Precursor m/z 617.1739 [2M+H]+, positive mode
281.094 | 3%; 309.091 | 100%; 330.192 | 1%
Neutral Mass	308.0831
Formula	C14H16N2O4S
Fragments	309.091 C14H17N2O4S+
Smiles	O=C1CN(C(=O)c2ccc(C(=O)O)s2)C2CCCCC2N1
Instrument	Bruker timsTOF Pro 2
Collision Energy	20 eV
Ccs	235.6
